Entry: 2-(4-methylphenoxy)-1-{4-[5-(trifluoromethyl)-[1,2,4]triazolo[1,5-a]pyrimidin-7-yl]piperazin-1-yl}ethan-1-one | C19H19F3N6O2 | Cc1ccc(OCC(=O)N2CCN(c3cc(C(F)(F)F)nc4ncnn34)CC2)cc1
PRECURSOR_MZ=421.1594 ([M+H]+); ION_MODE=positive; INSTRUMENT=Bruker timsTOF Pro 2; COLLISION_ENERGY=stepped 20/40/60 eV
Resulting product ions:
mz:
421.1610,216.0498,202.0468,229.0575,230.0649,273.1070,121.0652,218.1177,91.0547,271.0916,228.0504,111.0679,285.1071
height:
100,51,41,26,20,6,6,5,3,3,2,2,2
Ion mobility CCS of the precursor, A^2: 182.3
